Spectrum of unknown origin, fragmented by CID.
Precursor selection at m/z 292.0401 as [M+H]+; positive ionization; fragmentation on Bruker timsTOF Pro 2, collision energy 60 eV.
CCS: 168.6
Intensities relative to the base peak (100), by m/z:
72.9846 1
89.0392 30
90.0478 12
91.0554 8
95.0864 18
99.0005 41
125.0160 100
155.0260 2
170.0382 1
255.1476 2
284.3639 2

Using [M+H]+, the arithmetic 292.0401 - 1.0073 gives 291.0328 Da for M.
Note: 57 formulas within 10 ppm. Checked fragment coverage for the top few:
C14H11Cl2N3 -0.6 ppm, 98%
C10H14NO5PS -0.7 ppm, 98%
C11H14ClNO4S -1.3 ppm, 98%
C12H10ClN5S -5.9 ppm, 98%
C9H13N3O4S2 -6.6 ppm, 98%
NOTE: C11H14ClNO4S and C14H11Cl2N3 tie on coverage -> reporting C11H14ClNO4S (-1.3 ppm, RDBE 5)
Subformula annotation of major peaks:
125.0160 C7H6Cl+, loss of C4H9NO4S; chlorobenzyl
99.0005 C5H4Cl+, loss of C6H11NO4S
95.0864 C7H11+, loss of C4H4ClNO4S
90.0478 C7H6+, loss of C4H9ClNO4S
89.0392 C7H5+, loss of C4H10ClNO4S
Cleaved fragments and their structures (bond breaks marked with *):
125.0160 *Cc1cc(Cl)ccc1*
The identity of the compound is COc1ccc(Cl)cc1CS(=O)(=O)C(C)C(N)=O, formula C11H14ClNO4S.
